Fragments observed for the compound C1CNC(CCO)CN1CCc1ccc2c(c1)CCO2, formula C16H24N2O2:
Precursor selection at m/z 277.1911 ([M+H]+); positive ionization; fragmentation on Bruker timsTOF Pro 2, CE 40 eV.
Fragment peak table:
91.0543 14
107.0494 7
117.0707 4
119.0860 14
128.0625 4
129.0702 4
132.0573 5
147.0812 100
CCS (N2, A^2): 163.4
